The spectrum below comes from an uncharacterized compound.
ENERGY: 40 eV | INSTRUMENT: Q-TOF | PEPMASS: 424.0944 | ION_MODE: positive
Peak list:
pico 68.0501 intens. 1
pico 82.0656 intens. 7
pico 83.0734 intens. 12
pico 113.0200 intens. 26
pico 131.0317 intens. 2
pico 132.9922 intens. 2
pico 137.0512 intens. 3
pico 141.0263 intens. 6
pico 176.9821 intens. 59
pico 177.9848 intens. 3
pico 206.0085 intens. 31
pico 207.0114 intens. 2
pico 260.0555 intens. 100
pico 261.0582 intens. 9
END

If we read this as [M+H]+, the neutral should be 424.0944 - 1.0073 = 423.0871 Da.
Formula: C19H16F3N3O3S, +1.6 ppm, RDBE 12 (one of 232 candidates at 10 ppm).
Observed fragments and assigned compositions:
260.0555 C11H12F2NO2S+, loss of C8H5FN2O
206.0085 C7H6F2NO2S+, loss of C12H11FN2O
176.9821 C6H3F2O2S+, loss of C13H14FN3O
113.0200 C6H3F2+, loss of C13H14FN3O3S
83.0734 C5H9N+, loss of C14H8F3N2O3S
Possible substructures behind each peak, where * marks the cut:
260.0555 *C1CCCN(S(=O)(=O)c2cc(F)cc(F)c2)C1
176.9821 *S(=O)(=O)c1cc(F)cc(F)c1
113.0200 *c1cc(F)cc(F)c1
83.0734 *C1CCCN(*)C1
The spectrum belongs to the C19H16F3N3O3S compound O=S(=O)(c1cc(F)cc(F)c1)N1CCCC(c2nc(-c3ccc(F)cc3)no2)C1.
